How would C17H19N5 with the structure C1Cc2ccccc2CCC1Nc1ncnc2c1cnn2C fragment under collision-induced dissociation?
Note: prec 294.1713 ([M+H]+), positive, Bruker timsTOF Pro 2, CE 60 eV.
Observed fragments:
mz = 77.0387; 79.0547; 91.0545; 103.0546; 105.0703; 106.0407; 115.0547; 117.0703; 127.0546; 128.0625; 129.0703; 130.0781; 133.0514; 143.0857; 145.1018; 150.0781
I(rel) = 9; 6; 100; 14; 40; 4; 78; 58; 8; 25; 36; 29; 76; 6; 7; 25
annotation = C6H5+; C6H7+; C7H7+; C8H7+; C8H9+; -; C9H7+; C9H9+; C10H7+; C10H8+; C10H9+; C10H10+; C6H5N4+; C11H11+; C11H13+; C6H8N5+
CCS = 169.2
